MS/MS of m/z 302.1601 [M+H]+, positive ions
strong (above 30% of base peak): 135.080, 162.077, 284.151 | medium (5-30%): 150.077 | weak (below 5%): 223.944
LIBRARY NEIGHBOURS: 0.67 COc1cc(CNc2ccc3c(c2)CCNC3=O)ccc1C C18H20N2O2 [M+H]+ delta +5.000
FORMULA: C15H19N5O2
FRAGMENTS: 284.151 C15H18N5O+, 162.077 C7H8N5+, 150.077 C6H8N5+, 135.080 C9H11O+
NEUTRAL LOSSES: H2O (water) to 284.151
GROUPS: alcohol, furan, imidazole, pyrimidine
SMILES: Cc1cc(C(O)CCNc2ncnc3c2ncn3C)c(C)o1
INSTRUMENT: Orbitrap ID-X
COLLISION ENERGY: NCE 20
